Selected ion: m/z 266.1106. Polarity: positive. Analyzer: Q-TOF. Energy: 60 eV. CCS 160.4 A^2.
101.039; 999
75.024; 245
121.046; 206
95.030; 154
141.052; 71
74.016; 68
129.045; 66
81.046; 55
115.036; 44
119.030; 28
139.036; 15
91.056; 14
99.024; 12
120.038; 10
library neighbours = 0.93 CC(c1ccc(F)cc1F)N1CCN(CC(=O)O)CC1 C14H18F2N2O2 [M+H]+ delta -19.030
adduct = [M+H]+
neutral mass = 265.1027
formula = C13H13F2N3O
fragments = 141.052 C8H7F2+; 115.036 C6H5F2+
smiles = CC(NC(=O)Cn1cccn1)c1ccc(F)cc1F
name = N-[1-(2,4-difluorophenyl)ethyl]-2-(1H-pyrazol-1-yl)acetamide
